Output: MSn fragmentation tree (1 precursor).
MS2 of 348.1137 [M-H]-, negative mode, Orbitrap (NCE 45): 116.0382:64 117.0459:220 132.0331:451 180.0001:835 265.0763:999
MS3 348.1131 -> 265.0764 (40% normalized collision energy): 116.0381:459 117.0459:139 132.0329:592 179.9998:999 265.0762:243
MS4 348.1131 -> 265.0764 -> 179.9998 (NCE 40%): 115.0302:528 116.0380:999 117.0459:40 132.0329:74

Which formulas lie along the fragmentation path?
C15H18N5O3S- -(C4H5NO)-> C11H13N4O2S- -(C4H9N2)-> C7H4N2O2S-
FORMULA: C15H19N5O3S
SMILES: C=CCNC(=O)N1CCN(S(=O)(=O)c2c[nH]c3ncccc23)CC1
